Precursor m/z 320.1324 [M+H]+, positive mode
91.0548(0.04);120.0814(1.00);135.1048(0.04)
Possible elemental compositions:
C14H22FNO4S (-0.7 ppm), C15H15F2N5O (+2.1 ppm), C8H23FN5O3PS (+2.5 ppm), C17H21NO3S (+2.8 ppm), C10H24ClFN3O3P (+7.3 ppm); 41 CHNOPSFCl formulas within 10 ppm
Determine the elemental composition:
C17H21NO3S
Key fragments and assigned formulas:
135.1048 C9H13N+; 120.0814 C8H10N+; 91.0548 C7H7+
Contained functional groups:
methoxy; aniline nitrogen; sulfonamide; benzene ring
Best-matching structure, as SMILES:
c1cc(C)cc(S(=O)(=O)Nc2c(C)cccc2CC)c1OC
Instrument:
Bruker timsTOF Pro 2
Which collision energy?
60 eV
CCS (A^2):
172.6
